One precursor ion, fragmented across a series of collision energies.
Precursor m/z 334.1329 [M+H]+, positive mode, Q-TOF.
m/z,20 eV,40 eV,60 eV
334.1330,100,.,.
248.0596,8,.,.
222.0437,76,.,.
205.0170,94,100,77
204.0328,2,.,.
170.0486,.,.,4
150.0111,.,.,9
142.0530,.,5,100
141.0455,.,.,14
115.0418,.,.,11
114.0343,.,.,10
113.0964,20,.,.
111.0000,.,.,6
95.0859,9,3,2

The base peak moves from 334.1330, C17H21ClN3O2+, at the lowest energy to 142.0530, C9H6N2+, at the highest.
fragments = 222.0437 C10H9ClN3O+, 205.0170 C10H6ClN2O+, 142.0530 C9H6N2+, 141.0455 C9H5N2+, 113.0964 C7H13O+
formula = C17H20ClN3O2
smiles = CC(NC(=O)c1ccn(-c2ccc(Cl)cc2)n1)C1CCOCC1
